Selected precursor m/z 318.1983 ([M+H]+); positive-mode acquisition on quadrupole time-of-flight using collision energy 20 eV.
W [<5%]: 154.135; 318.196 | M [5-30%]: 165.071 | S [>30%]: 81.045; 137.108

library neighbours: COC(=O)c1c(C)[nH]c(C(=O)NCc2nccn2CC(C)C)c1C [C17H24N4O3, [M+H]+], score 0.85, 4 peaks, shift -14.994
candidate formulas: C15H25F2N3O2 (-1.5 ppm), C18H24FN3O (+2.2 ppm), C18H27N3S (-4.9 ppm), C12H26F3N3O3 (-5.1 ppm), C11H21F2N9 (+7.0 ppm); 16 CHNOPSFCl formulas within 10 ppm
formula: C18H24FN3O
precursor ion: C18H25FN3O+
groups: secondary amine, benzene ring, pyrazole, aryl fluoride
smiles: CC(C)(C)n1cc(CNC2CCCOc3ccc(F)cc32)cn1
